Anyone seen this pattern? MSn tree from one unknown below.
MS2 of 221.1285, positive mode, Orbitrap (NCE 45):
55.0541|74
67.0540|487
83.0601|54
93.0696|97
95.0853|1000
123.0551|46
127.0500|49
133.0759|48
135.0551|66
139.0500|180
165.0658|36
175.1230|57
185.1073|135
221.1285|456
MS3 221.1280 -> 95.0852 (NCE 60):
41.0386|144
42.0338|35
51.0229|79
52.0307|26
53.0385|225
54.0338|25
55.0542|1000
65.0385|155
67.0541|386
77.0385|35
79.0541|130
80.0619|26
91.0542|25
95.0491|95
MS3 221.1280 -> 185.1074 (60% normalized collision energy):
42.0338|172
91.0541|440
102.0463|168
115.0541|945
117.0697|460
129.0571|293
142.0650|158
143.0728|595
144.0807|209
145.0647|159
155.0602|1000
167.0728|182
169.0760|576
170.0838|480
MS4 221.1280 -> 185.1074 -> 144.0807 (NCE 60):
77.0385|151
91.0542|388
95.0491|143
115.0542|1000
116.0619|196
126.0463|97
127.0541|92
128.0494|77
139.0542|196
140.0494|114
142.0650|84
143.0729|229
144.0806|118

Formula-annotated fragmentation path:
C12H17N2O2+ -(C5H6N2O2)-> C7H11+
C12H17N2O2+ -(H4O2)-> C12H13N2+ -(C2H3N)-> C10H10N+
adduct: [M+H]+
formula: C12H16N2O2
smiles: Cn1cc(C(=O)O)c(C2CC3CCC2C3)n1
